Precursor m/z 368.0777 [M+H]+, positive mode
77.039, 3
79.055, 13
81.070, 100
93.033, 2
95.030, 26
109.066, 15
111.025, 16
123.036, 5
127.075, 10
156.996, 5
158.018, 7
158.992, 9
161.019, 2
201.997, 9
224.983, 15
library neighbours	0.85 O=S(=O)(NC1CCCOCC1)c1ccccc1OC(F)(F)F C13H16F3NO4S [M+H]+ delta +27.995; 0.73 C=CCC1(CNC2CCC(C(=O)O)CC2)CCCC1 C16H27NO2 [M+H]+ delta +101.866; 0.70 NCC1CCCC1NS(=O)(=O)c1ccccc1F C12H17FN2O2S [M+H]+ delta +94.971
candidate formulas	C14H16F3NO5S (+0.8 ppm), C12H13F4N5O2S (-6.0 ppm), C9H14F5N5O3S (-9.1 ppm); 138 CHNOPSFCl formulas within 10 ppm
formula	C14H16F3NO5S
diagnostic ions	77.039 = phenyl
smiles	C1CC(C(=O)O)CCC1NS(=O)(=O)c1ccccc1OC(F)(F)F
instrument	Bruker timsTOF Pro 2
collision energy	40 eV
ccs	168.6
